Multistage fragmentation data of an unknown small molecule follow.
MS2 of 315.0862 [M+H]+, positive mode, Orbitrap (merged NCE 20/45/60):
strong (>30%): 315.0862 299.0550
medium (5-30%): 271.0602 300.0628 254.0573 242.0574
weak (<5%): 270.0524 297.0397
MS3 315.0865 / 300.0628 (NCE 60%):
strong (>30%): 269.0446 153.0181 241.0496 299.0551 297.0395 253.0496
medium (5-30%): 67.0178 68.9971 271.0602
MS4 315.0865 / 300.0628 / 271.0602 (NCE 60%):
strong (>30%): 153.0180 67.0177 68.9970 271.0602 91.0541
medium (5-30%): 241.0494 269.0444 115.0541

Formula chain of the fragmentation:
C17H15O6+, minus CH3 gives C16H12O6+, minus CHO gives C15H11O5+
1. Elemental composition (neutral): C17H14O6
2. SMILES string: COc1cc(O)c2c(=O)cc(-c3ccc(O)c(OC)c3)oc2c1
3. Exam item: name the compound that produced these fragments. Velutin
4. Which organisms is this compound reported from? Lethedon tannensis, Artemisia gmelinii, Vernonanthura nudiflora, Chromolaena meridensis, among others
